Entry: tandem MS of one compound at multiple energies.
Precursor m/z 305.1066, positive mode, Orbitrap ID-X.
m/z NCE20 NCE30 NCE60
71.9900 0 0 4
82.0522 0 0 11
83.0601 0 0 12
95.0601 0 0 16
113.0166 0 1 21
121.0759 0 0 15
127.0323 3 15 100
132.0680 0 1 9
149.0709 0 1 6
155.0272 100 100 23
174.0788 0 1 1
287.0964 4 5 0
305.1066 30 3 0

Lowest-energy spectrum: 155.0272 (C6H7N2OS+) on top. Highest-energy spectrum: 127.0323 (C5H7N2S+) on top.
1. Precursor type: [M+H]+
2. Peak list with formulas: 155.0272 C6H7N2OS+; 127.0323 C5H7N2S+; 121.0759 C7H9N2+; 113.0166 C4H5N2S+; 83.0601 C4H7N2+; 82.0522 C4H6N2+
3. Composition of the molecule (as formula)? C14H16N4O2S
4. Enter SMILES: CC(=O)Nc1ccc(NC(=O)CSc2nccn2C)cc1
